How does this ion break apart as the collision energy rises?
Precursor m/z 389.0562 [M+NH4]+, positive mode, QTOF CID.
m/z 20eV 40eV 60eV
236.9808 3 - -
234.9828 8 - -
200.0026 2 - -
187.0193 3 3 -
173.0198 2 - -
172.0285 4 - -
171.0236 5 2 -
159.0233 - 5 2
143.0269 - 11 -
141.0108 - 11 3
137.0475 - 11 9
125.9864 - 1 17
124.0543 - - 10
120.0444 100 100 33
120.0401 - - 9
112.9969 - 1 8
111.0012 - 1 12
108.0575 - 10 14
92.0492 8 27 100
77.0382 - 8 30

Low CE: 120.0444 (C7H6NO+) most intense. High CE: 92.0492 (C6H6N+) most intense.
Assigned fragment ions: 141.0108 C7H6ClO+, 120.0444 C7H6NO+, 92.0492 C6H6N+, 77.0382 C6H5+. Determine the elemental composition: C15H14ClNO6S. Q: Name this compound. 3-(4-chloro-2,5-dimethoxybenzenesulfonamido)benzoic acid. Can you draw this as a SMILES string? COc1cc(S(=O)(=O)Nc2cccc(C(=O)O)c2)c(OC)cc1Cl.
